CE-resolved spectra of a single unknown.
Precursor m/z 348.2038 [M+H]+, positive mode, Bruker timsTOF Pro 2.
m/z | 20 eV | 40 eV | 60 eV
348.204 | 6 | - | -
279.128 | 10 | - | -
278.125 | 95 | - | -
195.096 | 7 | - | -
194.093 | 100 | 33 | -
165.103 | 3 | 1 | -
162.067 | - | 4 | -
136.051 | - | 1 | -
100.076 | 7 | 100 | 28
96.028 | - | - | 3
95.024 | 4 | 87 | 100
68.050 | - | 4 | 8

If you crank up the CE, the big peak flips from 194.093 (C9H12N3O2+) to 95.024 (C4H3N2O+).
FORMULA: C17H25N5O3
SMILES: CCC(CC)n1nccc1C(=O)N1CC(OC)CC1c1nc(C)no1
